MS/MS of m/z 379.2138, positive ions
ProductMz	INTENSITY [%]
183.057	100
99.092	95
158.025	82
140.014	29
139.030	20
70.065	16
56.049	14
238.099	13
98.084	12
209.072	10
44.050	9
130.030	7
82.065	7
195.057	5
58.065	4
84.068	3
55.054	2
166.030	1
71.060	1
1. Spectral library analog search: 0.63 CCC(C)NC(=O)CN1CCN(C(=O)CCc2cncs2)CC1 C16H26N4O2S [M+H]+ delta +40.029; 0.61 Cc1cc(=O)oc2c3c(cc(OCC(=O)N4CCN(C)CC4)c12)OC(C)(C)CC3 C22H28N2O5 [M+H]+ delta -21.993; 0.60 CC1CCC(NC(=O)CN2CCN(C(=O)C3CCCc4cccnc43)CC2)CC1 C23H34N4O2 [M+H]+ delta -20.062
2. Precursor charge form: [M+H]+
3. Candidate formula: C19H27FN4O3
4. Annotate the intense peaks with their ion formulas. 183.057 C8H8FN2O2+, 140.014 C6H3FNO2+, 99.092 C5H11N2+
5. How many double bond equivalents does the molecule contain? 8
6. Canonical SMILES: CC1CCC(NC(=O)CN2CCN(C(=O)c3cc(F)c[nH]c3=O)CC2)CC1
7. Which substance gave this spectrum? 2-[4-(5-fluoro-2-hydroxypyridine-3-carbonyl)piperazin-1-yl]-N-(4-methylcyclohexyl)acetamide
8. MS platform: Orbitrap ID-X
9. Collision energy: NCE 60%
